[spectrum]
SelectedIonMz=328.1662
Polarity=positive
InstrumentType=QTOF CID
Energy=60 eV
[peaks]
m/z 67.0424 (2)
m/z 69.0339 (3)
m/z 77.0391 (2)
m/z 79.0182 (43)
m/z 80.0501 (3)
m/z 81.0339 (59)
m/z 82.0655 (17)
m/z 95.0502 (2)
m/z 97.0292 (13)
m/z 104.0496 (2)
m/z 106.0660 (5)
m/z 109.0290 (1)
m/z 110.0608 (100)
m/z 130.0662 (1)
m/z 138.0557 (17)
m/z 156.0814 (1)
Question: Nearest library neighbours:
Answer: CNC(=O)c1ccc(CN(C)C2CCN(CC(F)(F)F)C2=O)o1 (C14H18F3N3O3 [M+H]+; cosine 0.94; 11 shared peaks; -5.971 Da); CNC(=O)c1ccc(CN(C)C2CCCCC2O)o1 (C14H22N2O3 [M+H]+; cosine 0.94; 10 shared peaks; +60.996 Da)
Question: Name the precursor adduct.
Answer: [M+H]+
Question: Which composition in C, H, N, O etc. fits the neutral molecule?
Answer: C18H21N3O3
Question: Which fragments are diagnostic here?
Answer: 77.0391 = phenyl
Question: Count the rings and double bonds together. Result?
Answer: 10
Question: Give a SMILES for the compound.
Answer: CNC(=O)c1ccc(CN(C)C2CCN(c3ccccc3)C2=O)o1
